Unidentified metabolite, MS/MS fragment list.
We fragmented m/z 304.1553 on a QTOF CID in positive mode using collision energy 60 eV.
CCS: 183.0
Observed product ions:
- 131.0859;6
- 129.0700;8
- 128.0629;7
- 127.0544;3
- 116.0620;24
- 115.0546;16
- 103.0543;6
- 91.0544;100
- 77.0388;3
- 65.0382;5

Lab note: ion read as [M+H]+, so M = 304.1553 - 1.0073 = 303.1480 Da.
23 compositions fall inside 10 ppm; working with C17H21NO4 (+3.2 ppm; RDBE 8).
My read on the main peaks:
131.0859 C10H11+, loss of C7H11NO4
129.0700 C10H9+, loss of C7H13NO4
128.0629 C10H8+, loss of C7H14NO4
116.0620 C9H8+, loss of C8H14NO4
115.0546 C9H7+, loss of C8H15NO4
103.0543 C8H7+, loss of C9H15NO4
91.0544 C7H7+, loss of C10H15NO4; benzyl/tropylium
Substructure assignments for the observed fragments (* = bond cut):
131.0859 *C1CC(c2ccccc2)C1
129.0700 *C1CC(c2ccccc2)C1
116.0620 *CC(C*)c1ccccc1
115.0546 *CC(C*)c1ccccc1
Compound: O=C(NC1CC(c2ccccc2)C1)C1=CC(O)C(O)C(O)C1; Formula: C17H21NO4
